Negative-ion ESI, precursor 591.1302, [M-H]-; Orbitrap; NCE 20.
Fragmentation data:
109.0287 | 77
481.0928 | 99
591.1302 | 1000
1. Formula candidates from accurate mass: C34H24O10 (+0.9 ppm), C29H31Cl2F5OS (-3.1 ppm), C21H35Cl2N2O11P (+3.3 ppm); 456 CHNOPSFCl formulas within 5 ppm
2. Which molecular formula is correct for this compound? C34H24O10
3. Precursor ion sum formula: C34H23O10-
4. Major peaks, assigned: 481.0928 C28H17O8-
5. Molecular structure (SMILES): c12cc(O)ccc1C1CC(C)(O2)C(=O)C2c3c(O)cc(-c4cc5ccc(O)cc5o4)cc3OC3(c4ccc(O)cc4O)OC123
6. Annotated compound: Mulberrofuran q
7. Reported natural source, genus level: Morus
